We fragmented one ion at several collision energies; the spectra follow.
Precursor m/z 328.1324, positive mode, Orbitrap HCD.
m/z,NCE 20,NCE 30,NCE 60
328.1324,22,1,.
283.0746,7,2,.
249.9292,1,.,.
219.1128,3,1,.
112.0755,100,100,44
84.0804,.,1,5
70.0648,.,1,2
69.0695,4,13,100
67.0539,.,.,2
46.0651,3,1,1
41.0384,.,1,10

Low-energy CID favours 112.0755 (C6H10NO+), whereas high-energy CID favours 69.0695 (C5H9+).
1. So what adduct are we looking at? [M+H]+
2. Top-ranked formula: C14H21N3O4S
3. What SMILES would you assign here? CN(C)S(=O)(=O)Nc1cccc(OC(=O)N2CCCCC2)c1
